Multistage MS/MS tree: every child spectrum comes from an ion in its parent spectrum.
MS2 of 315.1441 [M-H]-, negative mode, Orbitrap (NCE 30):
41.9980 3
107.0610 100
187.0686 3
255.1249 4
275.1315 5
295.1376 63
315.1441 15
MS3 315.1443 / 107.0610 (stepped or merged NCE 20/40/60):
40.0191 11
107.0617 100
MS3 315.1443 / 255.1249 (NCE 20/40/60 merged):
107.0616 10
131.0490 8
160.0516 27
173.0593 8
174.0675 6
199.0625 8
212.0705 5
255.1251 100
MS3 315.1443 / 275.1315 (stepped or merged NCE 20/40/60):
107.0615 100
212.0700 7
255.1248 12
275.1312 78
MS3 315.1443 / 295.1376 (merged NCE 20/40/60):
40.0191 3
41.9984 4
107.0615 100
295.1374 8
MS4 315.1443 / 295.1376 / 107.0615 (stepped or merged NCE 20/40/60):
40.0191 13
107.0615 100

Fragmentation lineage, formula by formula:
C14H18F3N4O-, minus C8H11F3N2O gives C6H7N2-
C14H18F3N4O-, minus F3H3 gives C14H15N4O-
C14H18F3N4O-, minus F2H2 gives C14H16FN4O-
C14H18F3N4O-, minus FH gives C14H17F2N4O-, minus C8H10F2N2O gives C6H7N2-
{"formula": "C14H19F3N4O", "smiles": "Cc1ncc(C(=O)NC2CCCN(CC(F)(F)F)C2)c(C)n1"}
